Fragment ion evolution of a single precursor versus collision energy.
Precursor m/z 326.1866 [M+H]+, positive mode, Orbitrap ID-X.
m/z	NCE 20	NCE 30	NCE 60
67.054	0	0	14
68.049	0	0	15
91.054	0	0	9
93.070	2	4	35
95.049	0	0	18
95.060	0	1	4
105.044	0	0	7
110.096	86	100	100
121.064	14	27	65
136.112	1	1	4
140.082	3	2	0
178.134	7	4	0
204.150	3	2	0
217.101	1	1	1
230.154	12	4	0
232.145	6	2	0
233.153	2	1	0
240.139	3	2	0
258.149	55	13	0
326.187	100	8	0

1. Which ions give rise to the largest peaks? 258.149 C16H20NO2+, 230.154 C15H20NO+, 121.064 C8H9O+, 95.049 C6H7O+, 93.070 C7H9+, 68.049 C4H6N+, 67.054 C5H7+
2. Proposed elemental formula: C19H23N3O2
3. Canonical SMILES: CC(Oc1ccccc1)C(=O)N1C2CCC1CC(n1cccn1)C2
